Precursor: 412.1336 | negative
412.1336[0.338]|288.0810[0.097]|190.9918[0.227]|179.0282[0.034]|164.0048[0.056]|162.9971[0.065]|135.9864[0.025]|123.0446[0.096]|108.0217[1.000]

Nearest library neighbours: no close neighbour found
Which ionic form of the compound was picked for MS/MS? [M-H]-
Formula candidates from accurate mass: C21H23N3O4S (-0.1 ppm), C22H16FN7O (+2.0 ppm), C13H23Cl2F2N9 (-3.1 ppm), C20H28ClNO4S (-4.6 ppm); 83 CHNOPSFCl formulas within 5 ppm
What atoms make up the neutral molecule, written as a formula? C21H23N3O4S
Identify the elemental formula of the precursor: C21H22N3O4S-
Which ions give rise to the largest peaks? 288.0810 C14H14N3O2S-; 190.9918 C8H3N2O2S-; 179.0282 C8H7N2OS-; 164.0048 C7H4N2OS-; 162.9971 C7H3N2OS-; 123.0446 C7H7O2-; 108.0217 C6H4O2-
In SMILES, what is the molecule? COc1ccc(OC2CCN(C(=O)Nc3nc4c(OC)cccc4s3)CC2)cc1
Identity: N-(4-methoxy-1,3-benzothiazol-2-yl)-4-(4-methoxyphenoxy)piperidine-1-carboxamide
Instrument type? Orbitrap ID-X, MSn scans merged into one pseudo-MS2
Energy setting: stepped or merged NCE 20/40/45/60
